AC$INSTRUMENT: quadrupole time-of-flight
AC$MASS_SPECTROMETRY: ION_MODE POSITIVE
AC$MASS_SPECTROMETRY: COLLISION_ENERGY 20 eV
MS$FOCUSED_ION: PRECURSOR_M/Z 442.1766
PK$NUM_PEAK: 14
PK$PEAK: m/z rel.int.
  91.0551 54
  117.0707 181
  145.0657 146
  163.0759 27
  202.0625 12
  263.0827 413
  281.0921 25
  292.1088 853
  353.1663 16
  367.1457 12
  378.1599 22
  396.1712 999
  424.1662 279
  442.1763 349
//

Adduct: [M+H]+
Candidate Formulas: C13H22F3N9O5 (-0.6 ppm), C26H23N3O4 (+1.1 ppm), C16H32ClF3NO5P (+7.8 ppm); 184 CHNOPSFCl formulas within 10 ppm
Formula: C26H23N3O4
Fragments: 396.1712 C25H22N3O2+, 292.1088 C17H14N3O2+, 263.0827 C16H11N2O2+
Smiles: Cc1ccc(C(CNC(=O)c2nn(Cc3ccccc3)c(=O)c3ccccc23)C(=O)O)cc1
